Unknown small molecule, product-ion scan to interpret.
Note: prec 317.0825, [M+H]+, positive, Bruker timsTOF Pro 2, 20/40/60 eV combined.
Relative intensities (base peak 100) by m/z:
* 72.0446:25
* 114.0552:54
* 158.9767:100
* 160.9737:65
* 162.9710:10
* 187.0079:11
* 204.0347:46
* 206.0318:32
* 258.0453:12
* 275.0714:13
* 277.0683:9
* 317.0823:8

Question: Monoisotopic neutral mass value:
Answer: 316.0745
Question: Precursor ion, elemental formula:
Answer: C14H19Cl2N2O2+
Question: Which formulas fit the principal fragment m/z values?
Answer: 275.0714 C12H17Cl2N2O+, 204.0347 C9H12Cl2N+, 158.9767 C7H5Cl2+, 114.0552 C5H8NO2+, 72.0446 C3H6NO+
Question: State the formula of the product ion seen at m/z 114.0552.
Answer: C5H8NO2+
Question: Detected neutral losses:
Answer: C2H2O (ketene) to 275.0714
Question: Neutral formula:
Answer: C14H18Cl2N2O2
Question: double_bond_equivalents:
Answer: 6
Question: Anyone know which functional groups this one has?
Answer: amide; benzene ring; aryl chloride
Question: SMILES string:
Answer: CC(=O)NCCC(=O)NCC(C)c1c(Cl)cccc1Cl
